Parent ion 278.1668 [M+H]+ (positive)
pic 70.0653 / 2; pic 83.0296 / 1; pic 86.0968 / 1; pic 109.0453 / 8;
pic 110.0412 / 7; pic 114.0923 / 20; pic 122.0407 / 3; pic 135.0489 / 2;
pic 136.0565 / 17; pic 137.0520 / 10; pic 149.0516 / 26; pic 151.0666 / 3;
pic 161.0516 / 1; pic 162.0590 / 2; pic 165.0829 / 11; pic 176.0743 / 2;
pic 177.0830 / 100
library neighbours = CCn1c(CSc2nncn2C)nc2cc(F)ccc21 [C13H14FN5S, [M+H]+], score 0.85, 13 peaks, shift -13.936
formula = C15H20FN3O
precursor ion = C15H21FN3O+
fragments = 177.0830 C10H10FN2+, 165.0829 C9H10FN2+, 151.0666 C8H8FN2+, 149.0516 C8H6FN2+, 137.0520 C7H6FN2+, 114.0923 C6H12NO+, 109.0453 C7H6F+
diagnostic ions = 109.0453 = fluorobenzyl
smiles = CCn1c(CN(CCO)C2CC2)nc2cc(F)ccc21
instrument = Bruker timsTOF Pro 2
collision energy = 40 eV
ccs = 161.9
